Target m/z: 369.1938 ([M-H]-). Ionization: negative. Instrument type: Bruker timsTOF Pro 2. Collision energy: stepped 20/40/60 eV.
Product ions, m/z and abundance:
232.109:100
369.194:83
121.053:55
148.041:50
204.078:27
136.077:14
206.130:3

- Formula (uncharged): C20H26N4O3
- Groups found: amide; methoxy; benzene ring; pyrrolidine; pyrazole
- Candidate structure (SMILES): O=C(c1cn(C)nc1CC)N1CCCC1C(=O)Nc1cc(C)ccc1OC
